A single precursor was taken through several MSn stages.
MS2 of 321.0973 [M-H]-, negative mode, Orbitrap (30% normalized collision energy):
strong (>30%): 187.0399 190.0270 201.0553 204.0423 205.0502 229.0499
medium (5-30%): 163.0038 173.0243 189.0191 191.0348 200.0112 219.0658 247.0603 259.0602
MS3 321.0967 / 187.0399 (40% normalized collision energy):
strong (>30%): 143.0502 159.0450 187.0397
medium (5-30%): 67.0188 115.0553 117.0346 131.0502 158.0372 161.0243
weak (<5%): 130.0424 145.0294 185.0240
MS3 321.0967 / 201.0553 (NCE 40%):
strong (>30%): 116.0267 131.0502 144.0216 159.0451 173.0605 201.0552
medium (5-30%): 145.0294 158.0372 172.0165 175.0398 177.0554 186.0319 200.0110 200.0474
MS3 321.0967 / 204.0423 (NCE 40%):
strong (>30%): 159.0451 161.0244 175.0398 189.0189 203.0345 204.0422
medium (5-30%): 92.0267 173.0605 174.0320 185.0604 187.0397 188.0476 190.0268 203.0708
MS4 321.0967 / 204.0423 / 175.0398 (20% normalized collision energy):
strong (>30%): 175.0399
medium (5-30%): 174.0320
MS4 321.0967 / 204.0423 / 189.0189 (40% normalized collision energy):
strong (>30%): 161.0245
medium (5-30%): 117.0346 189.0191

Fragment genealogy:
C16H17O7-, minus C5H10O4 gives C11H7O3-
C16H17O7-, minus C4H8O4 gives C12H9O3-
C16H17O7-, minus C5H9O3 gives C11H8O4-, minus CHO gives C10H7O3-
C16H17O7-, minus C5H9O3 gives C11H8O4-, minus CH3 gives C10H5O4-
Q: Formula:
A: C16H18O7
Q: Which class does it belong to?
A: Organoheterocyclic compounds > Naphthopyrans > Naphthopyranones
Q: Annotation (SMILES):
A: CC1OC(CCO)CC2(O)C(=O)c3cccc(O)c3C(=O)C12O
